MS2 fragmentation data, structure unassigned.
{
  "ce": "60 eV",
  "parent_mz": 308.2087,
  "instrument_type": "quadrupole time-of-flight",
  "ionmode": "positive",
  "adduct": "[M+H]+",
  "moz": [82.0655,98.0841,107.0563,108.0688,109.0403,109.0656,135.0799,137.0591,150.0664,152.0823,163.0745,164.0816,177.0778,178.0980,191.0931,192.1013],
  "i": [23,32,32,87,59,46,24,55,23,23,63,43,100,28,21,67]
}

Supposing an [M+H]+ ion, M works out to 308.2087 - 1.0073 = 307.2014 Da.
The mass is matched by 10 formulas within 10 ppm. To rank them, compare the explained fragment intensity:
C15H25N5O2 +1.9 ppm, 100%
C13H24F3N5 +9.9 ppm, 78%
C10H26ClN9 +4.7 ppm, 50%
m/z 109.0403 fits C5H5N2O+ from C15H25N5O2 but has no sub-formula in C13H24F3N5.
Fragment-based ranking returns C15H25N5O2; error = +1.9 ppm, RDBE = 6.
Diagnostic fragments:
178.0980 C9H12N3O+, loss of C6H14N2O
177.0778 C8H9N4O+, loss of C7H17NO
164.0816 C8H10N3O+, loss of C7H16N2O
109.0403 C5H5N2O+, loss of C10H21N3O
108.0688 C6H8N2+, loss of C9H18N3O2
98.0841 C5H10N2+, loss of C10H16N3O2
82.0655 C5H8N+, loss of C10H18N4O2
Which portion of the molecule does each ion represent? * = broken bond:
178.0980 *CCN(CC*)c1cncc(OC)n1
177.0778 *Oc1cncc(N2CCN(*)CC2)n1
109.0403 *c1cncc(OC)n1
98.0841 *CN1CCN(*)CC1
The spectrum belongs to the C15H25N5O2 compound CCC(C)NC(=O)CN1CCN(c2cncc(OC)n2)CC1.
Isomers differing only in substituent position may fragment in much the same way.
